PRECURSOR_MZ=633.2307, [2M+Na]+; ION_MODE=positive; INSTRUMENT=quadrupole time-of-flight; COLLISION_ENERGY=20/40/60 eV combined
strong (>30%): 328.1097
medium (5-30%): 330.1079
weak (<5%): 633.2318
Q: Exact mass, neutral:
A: 305.1198
Q: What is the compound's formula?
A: C15H19N3O2S
